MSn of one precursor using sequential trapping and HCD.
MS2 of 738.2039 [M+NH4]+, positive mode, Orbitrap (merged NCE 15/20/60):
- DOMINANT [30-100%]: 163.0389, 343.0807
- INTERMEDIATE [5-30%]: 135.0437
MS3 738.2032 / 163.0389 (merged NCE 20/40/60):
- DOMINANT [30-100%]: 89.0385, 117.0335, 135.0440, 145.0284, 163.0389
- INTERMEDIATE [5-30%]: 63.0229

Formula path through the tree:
C36H36NO16+, minus C27H29NO13 gives C9H7O3+
1. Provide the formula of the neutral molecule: C36H32O16
2. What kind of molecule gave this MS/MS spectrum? Lignans, neolignans and related compounds / Cyclobutane lignans
3. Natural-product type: Shikimates and Phenylpropanoids > Lignans > Neolignans
4. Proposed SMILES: O=C(O)C(Cc1ccc(O)c(O)c1)OC(=O)C1C(C(=O)OC(Cc2ccc(O)c(O)c2)C(=O)O)C(c2ccc(O)c(O)c2)C1c1ccc(O)c(O)c1
5. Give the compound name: Sagerinic acid
